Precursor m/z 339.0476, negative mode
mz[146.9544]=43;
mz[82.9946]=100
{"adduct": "[M-H]-", "formula": "C14H16N2O4S2", "fragments": "82.9946 C4H3S-", "smiles": "CC(C)N(Cc1cccnc1)S(=O)(=O)c1csc(C(=O)O)c1", "instrument": "Bruker timsTOF Pro 2", "collision_energy": "40 eV", "ccs": "255.5"}
